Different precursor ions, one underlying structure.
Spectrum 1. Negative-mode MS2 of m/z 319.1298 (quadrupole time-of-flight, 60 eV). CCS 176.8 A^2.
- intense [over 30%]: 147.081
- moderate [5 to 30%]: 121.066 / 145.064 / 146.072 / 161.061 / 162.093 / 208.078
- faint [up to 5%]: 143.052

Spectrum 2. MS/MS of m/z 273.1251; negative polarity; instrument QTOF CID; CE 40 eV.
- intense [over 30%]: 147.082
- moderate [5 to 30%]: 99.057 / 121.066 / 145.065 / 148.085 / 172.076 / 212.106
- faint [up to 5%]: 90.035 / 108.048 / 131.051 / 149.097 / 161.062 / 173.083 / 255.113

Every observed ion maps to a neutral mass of 274.1316 from 319.1298 as [M+HCOO]-, 274.1324 from 273.1251 as [M-H]-.
Formula	C15H18N2O3
Fragments	from the [M-H]- precursor, 172.076 C11H10NO-; 147.082 C10H11O-; 145.065 C10H9O-; 121.066 C8H9O-; 99.057 C4H7N2O-
Smiles	O1CC(C(=O)NC2(C(N)=O)CC2)c2cc(C)c(C)cc21
